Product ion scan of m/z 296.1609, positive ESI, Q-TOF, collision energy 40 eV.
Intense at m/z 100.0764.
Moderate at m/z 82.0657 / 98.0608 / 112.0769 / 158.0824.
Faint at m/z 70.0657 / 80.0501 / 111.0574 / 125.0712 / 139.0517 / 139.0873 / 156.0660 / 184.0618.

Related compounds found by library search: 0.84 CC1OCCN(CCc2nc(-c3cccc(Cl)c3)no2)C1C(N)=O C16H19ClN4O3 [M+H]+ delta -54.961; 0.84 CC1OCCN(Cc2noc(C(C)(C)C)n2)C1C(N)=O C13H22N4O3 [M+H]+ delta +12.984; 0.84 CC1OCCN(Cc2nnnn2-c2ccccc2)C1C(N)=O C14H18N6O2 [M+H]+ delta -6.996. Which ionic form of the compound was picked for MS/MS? [M+H]+. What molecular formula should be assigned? C14H21N3O4. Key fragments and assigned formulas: 158.0824 C7H12NO3+, 112.0769 C6H10NO+, 100.0764 C5H10NO+. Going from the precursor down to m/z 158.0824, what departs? C7H10N2O. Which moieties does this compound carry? amide, morpholine. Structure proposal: Cc1noc(C2C(C)OCCN2C(=O)COCC2CC2)n1. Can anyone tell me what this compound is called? 2-(cyclopropylmethoxy)-1-[(2R,3S)-2-methyl-3-(3-methyl-1,2,4-oxadiazol-5-yl)morpholin-4-yl]ethan-1-one.
